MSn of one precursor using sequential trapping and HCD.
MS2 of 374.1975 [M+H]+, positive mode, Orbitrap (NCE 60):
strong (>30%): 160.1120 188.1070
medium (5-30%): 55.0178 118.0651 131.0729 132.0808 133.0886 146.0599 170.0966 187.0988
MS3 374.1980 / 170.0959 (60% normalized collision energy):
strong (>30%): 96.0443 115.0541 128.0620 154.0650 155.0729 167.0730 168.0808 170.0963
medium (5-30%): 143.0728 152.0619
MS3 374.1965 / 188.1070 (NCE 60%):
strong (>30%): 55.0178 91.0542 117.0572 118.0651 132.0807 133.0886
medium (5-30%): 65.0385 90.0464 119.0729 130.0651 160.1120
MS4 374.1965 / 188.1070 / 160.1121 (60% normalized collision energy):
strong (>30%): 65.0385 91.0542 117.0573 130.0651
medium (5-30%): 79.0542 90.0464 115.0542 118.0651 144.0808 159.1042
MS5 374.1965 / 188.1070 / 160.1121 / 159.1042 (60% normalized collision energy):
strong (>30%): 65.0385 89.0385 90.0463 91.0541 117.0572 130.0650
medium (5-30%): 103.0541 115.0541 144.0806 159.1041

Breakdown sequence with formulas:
C22H24N5O+, minus C10H12N4O gives C12H12N+
C22H24N5O+, minus C10H10N4 gives C12H14NO+, minus CO gives C11H14N+, minus H gives C11H13N+
Question: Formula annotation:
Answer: C22H23N5O
Question: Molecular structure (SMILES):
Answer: c1(CNc2cc(-c3ccccn3)nc(C)n2)cccc(N2CCCCC2=O)c1
